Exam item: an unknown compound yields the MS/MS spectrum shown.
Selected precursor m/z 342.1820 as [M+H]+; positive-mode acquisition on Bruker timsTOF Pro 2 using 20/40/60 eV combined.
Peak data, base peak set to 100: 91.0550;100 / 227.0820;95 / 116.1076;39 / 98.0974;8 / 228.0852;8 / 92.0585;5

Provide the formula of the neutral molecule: C19H23N3O3
Give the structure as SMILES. CC1CN(C(=O)Nc2cccn(Cc3ccccc3)c2=O)CC(C)O1
Name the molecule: (2R,6S)-N-(1-benzyl-2-oxo-1,2-dihydropyridin-3-yl)-2,6-dimethylmorpholine-4-carboxamide
